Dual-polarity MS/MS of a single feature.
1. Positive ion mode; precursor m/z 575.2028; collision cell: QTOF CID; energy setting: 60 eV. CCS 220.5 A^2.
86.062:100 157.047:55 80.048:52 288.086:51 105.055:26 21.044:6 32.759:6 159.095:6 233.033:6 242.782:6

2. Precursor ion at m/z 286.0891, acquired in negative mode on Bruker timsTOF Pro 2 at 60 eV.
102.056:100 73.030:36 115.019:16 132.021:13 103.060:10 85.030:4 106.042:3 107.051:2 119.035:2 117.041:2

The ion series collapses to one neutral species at 287.0978 from 575.2028 as [2M+H]+, 287.0964 from 286.0891 as [M-H]-.
{"formula": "C13H15F2NO4", "fragments": "from the [2M+H]+ precursor, 80.048 C5H6N+", "smiles": "CC(CNC(=O)Cc1ccc(OC(F)F)cc1)C(=O)O", "name": "3-{2-[4-(difluoromethoxy)phenyl]acetamido}-2-methylpropanoic acid"}
